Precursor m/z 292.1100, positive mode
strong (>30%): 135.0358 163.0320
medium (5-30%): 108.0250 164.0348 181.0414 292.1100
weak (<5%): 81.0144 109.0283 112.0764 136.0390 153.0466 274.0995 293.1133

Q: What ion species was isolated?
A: [M+H]+
Q: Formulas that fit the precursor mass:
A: C9H18ClN7S (-2.0 ppm), C14H14FN3O3 (+2.8 ppm), C11H18FN3O3S (-8.8 ppm); 36 CHNOPSFCl formulas within 10 ppm
Q: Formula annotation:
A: C14H14FN3O3
Q: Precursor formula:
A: C14H15FN3O3+
Q: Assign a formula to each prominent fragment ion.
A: 274.0995 C14H13FN3O2+, 163.0320 C8H4FN2O+, 135.0358 C7H4FN2+
Q: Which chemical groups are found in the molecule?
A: carboxylic acid, amide, benzene ring, piperidine, imidazole, aryl fluoride
Q: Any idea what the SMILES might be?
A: C1CCN(C(=O)c2cc(F)cc3[nH]cnc23)CC1C(=O)O
Q: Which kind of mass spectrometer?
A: Bruker timsTOF Pro 2
Q: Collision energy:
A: stepped 20/40/60 eV
Q: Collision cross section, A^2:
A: 164.1
